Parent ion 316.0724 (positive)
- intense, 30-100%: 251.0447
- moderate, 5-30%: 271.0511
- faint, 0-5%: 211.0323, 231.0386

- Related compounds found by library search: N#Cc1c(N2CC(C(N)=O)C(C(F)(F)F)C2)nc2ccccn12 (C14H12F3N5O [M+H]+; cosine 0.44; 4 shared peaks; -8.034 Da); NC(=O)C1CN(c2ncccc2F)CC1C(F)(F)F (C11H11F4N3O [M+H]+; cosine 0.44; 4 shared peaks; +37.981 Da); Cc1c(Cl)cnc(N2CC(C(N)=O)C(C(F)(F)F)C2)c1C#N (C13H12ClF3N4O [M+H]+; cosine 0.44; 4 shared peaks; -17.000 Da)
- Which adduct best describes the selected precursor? [M+H]+
- Identify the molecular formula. C13H12F3N3OS
- Which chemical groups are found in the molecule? amide, benzene ring, pyrrolidine, thiazole, trifluoromethyl
- Canonical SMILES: NC(=O)C1CCCN1c1nc2c(C(F)(F)F)cccc2s1
- Instrument: Orbitrap ID-X
- Collision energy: NCE 60%
